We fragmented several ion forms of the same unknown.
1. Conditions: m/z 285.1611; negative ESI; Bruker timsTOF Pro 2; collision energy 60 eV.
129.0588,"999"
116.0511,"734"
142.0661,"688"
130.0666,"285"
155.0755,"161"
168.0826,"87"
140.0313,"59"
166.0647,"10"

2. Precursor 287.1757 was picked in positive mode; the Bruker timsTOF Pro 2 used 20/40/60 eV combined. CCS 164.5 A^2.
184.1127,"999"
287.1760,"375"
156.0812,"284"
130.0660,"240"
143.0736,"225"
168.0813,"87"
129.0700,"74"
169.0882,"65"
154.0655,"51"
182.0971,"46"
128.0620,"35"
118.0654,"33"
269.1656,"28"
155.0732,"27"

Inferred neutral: 286.1684 from 285.1611 as [M-H]-, 286.1684 from 287.1757 as [M+H]+
1. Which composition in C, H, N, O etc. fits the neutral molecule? C17H22N2O2
2. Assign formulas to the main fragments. from the [M-H]- precursor, 155.0755 C11H9N-; 142.0661 C10H8N-; 130.0666 C9H8N-; 129.0588 C9H7N-; 116.0511 C8H6N-
3. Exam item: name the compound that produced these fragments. 4-[2-(1H-indol-2-yl)piperidin-1-yl]butanoic acid
4. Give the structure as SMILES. O=C(O)CCCN1CCCCC1c1cc2ccccc2[nH]1
